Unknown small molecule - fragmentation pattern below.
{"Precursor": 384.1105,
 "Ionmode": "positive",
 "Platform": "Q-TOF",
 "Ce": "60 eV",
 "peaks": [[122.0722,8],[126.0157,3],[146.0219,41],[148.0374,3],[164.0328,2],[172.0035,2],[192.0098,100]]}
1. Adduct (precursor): [M+H]+
2. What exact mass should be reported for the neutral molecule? 383.1028
3. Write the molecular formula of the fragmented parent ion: C16H17F3N5OS+
4. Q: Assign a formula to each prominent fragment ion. 192.0098 C7H5F3NS+, 148.0374 C6H5F3N+, 146.0219 C6H3F3N+
5. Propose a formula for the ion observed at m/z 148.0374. C6H5F3N+
6. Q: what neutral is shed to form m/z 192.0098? C9H12N4O
7. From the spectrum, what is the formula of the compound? C16H16F3N5OS
8. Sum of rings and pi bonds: 10
9. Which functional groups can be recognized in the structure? amide; thioether; pyridine; piperazine; pyrimidine; trifluoromethyl
10. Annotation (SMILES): c1ccnc(N2CCN(C(=O)CSc3ccc(C(F)(F)F)cn3)CC2)n1
